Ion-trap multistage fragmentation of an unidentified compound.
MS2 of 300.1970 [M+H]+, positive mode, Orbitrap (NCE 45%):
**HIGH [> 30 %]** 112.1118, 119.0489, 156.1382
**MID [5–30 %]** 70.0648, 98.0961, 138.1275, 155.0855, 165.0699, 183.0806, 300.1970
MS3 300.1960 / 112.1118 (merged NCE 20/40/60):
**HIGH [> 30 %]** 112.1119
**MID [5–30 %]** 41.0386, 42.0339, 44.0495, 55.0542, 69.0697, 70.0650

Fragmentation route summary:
C19H26NO2+, minus C12H12O2 gives C7H14N+
What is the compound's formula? C19H25NO2
Structure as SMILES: CC1CCN(CC(O)COc2ccc3ccccc3c2)CC1
